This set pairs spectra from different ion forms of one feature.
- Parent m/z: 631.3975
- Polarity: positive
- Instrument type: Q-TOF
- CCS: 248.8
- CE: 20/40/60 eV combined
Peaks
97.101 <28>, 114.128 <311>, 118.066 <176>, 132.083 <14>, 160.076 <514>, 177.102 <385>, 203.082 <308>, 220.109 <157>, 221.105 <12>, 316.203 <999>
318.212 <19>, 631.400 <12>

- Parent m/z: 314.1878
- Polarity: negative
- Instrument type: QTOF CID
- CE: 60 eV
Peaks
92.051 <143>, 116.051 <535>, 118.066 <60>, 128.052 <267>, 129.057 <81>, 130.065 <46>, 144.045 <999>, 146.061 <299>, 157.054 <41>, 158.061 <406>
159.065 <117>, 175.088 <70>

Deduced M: 315.1951 from 631.3975 as [2M+H]+; 315.1951 from 314.1878 as [M-H]-.
formula: C18H25N3O2
fragments: from the [2M+H]+ precursor, 316.203 C18H26N3O2+; 203.082 C11H11N2O2+; 177.102 C10H13N2O+; 160.076 C10H10NO+; 114.128 C7H16N+
smiles: CCCC1(CNC(=O)NCC2CC(=O)Nc3ccccc32)CC1
name: 1-[(2-oxo-1,2,3,4-tetrahydroquinolin-4-yl)methyl]-3-[(1-propylcyclopropyl)methyl]urea
